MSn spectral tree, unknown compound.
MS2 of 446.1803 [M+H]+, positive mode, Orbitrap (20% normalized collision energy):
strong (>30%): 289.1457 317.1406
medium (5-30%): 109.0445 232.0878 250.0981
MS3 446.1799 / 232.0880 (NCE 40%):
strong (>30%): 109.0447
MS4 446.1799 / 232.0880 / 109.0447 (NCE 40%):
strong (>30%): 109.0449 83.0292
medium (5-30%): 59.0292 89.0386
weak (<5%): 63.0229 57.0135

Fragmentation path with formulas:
C22H23F3N5O2+, minus C10H12F2N2O gives C12H11FN3O+, minus C5H5N3O gives C7H6F+
1. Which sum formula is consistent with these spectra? C22H22F3N5O2
2. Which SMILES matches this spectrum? C(C)N(CC(=O)Nc1c(F)cccc1F)C(=O)c1nnn(Cc2ccc(F)cc2)c1CC
